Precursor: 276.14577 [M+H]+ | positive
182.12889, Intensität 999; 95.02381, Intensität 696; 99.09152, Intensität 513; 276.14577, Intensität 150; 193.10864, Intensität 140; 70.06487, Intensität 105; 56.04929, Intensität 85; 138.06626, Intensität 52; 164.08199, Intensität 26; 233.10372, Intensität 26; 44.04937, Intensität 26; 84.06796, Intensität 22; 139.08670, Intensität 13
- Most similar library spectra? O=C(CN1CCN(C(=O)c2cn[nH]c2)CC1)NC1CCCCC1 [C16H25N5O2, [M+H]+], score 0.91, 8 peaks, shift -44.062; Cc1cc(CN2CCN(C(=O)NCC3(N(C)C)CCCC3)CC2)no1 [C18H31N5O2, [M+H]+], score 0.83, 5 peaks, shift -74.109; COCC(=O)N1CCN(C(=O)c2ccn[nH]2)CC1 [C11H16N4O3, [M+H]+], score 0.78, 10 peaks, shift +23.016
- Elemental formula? C13H17N5O2
- Peak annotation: 193.10864 C9H13N4O+; 182.12889 C9H16N3O+; 138.06626 C6H8N3O+; 99.09152 C5H11N2+; 95.02381 C4H3N2O+; 70.06487 C4H8N+; 56.04929 C3H6N+
- Predicted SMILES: Cc1cc(CN2CCN(C(=O)c3cn[nH]c3)CC2)no1
- Instrument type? Orbitrap ID-X
- Collision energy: NCE 20/30/60 merged
